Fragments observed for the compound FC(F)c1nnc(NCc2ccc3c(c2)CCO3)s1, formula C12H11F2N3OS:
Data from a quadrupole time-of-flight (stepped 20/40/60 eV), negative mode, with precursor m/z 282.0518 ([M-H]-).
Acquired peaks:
dominant (>30%): 173.072; 262.045
intermediate (5-30%): 210.067; 242.040; 282.052
minor (<5%): 100.973; 148.986; 170.061; 183.055; 208.051; 230.073
